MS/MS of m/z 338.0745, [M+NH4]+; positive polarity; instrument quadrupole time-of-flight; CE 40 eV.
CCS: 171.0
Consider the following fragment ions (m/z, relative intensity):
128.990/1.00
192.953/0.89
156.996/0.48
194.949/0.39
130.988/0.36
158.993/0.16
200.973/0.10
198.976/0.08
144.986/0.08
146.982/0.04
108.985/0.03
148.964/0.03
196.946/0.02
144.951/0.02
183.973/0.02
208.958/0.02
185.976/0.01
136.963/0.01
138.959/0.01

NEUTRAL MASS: 320.0398
PRECURSOR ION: C12H18ClFN3O3S+
FRAGMENTS: 192.953 C6H3ClFO2S+; 148.964 C5H3ClFS+; 128.990 C6H3ClF+
FORMULA: C12H14ClFN2O3S
RDBE: 6
GROUPS: methoxy; nitrile; sulfonamide; benzene ring; aryl fluoride; aryl chloride
SMILES: COCCN(CCC#N)S(=O)(=O)c1cccc(Cl)c1F
